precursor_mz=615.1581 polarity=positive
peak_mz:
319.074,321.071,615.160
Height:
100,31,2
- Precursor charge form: [2M+Na]+
- Which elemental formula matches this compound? C13H14ClFN4O
- Which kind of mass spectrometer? Bruker timsTOF Pro 2
- CE: 20 eV
- CCS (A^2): 236.3
